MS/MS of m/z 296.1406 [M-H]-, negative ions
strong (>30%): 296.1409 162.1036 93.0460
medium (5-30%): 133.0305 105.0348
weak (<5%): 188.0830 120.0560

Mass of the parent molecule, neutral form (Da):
297.1477
What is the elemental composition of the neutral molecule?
C17H19N3O2
Translate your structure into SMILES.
Cc1ccnc(C(NC(=O)Cc2ccc(O)cc2)C2CC2)n1
Instrument:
Bruker timsTOF Pro 2
Collision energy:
stepped 20/40/60 eV
Collision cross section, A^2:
172.8
